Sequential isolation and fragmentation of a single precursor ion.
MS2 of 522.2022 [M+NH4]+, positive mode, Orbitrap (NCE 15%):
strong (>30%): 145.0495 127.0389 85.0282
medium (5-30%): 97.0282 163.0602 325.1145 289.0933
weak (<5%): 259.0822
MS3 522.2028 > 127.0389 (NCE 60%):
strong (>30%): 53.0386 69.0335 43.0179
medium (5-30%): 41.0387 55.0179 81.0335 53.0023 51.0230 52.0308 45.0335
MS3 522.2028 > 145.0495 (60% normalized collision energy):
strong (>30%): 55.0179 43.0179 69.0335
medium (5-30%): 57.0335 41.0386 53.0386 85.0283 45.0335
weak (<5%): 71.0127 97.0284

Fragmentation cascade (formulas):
C18H36NO16+ -(C12H29NO13)-> C6H7O3+
C18H36NO16+ -(C12H27NO12)-> C6H9O4+
Q: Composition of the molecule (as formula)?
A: C18H32O16
Q: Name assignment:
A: Melezitose
Q: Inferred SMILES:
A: OCC1OC(OC2C(O)C(CO)OC2(CO)OC2OC(CO)C(O)C(O)C2O)C(O)C(O)C1O
